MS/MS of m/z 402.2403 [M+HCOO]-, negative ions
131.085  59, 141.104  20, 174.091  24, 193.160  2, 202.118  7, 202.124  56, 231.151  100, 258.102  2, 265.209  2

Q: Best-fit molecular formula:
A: C21H31N3O2
Q: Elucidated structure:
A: O=C(CCNC(=O)NC1CCCCC1)NCC1(c2ccccc2)CCC1
Q: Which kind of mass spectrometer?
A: Bruker timsTOF Pro 2
Q: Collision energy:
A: 60 eV
Q: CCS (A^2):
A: 200.9
